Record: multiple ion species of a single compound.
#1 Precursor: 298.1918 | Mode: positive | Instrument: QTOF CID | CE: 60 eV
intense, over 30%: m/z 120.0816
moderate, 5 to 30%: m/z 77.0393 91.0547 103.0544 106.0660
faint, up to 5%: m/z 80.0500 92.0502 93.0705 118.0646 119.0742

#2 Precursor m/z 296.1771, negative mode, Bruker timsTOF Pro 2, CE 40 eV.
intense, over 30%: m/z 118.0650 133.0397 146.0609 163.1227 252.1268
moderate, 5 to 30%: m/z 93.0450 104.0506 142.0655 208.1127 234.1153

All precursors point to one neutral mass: 297.1845 from 298.1918 as [M+H]+, 297.1844 from 296.1771 as [M-H]-.
What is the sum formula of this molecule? C18H23N3O. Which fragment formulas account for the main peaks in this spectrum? from the [M+H]+ precursor, 120.0816 C8H10N+, 106.0660 C7H8N+, 103.0544 C8H7+, 91.0547 C7H7+, 77.0393 C6H5+. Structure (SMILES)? Cc1cc(CN(C)C)ccc1NC(=O)CCc1ccncc1.
